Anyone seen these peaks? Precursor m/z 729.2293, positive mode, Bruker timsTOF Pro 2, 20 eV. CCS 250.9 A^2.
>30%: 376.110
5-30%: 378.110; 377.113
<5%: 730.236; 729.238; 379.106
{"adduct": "[2M+Na]+", "formula": "C19H19N3O2S"}
